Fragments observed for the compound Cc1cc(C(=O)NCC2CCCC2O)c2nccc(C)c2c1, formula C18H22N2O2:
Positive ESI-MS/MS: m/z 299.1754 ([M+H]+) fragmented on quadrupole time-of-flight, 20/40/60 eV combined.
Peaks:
strong (>30%): 184.0762 [C12H10NO+] 299.1761 [C18H23N2O2+] 156.0812 [C11H10N+]
medium (5-30%): 129.0699 128.0623 183.0922 [C12H11N2+] 281.1654 [C18H21N2O+] 154.0655 [C11H8N+] 141.0576 [C10H7N+] 202.0866 127.0545 [C10H7+] 155.0722 [C11H9N+]
weak (<5%): 116.0509 213.1024 [C13H13N2O+]
